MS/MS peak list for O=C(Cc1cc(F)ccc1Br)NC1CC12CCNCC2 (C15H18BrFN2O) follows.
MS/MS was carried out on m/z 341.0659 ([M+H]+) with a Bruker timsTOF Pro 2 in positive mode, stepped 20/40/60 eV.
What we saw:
79.055:2,81.071:5 <C6H9+>,82.066:4 <C5H8N+>,93.071:3,94.066:2,95.074:4 <C6H9N+>,98.097:8 <C6H12N+>,107.030:3 <C7H4F+>,108.038:8 <C7H5F+>,110.097:38 <C7H12N+>,127.123:2 <C7H15N2+>,186.956:43 <C7H5BrF+>,312.040:5 <C14H16BrFNO+>,341.066:100 <C15H19BrFN2O+>
Ion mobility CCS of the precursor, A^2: 168.5
